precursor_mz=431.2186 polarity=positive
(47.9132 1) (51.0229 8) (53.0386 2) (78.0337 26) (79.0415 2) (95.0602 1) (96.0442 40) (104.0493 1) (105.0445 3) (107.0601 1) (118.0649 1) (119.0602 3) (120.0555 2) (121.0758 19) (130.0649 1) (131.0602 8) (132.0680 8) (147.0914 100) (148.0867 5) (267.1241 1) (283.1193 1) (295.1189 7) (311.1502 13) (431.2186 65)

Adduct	[M+H]+
Formula	C24H26N6O2
Groups	methoxy, benzene ring, pyridine, piperazine, pyrazole, pyrimidine
Smiles	c1ccc(N2CCN(c3cc(C)nc4cc(-c5ccc(OC)c(OC)c5)nn34)CC2)nc1
Instrument	Orbitrap ID-X, MSn scans merged into one pseudo-MS2
Collision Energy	merged NCE 20/40/45/60
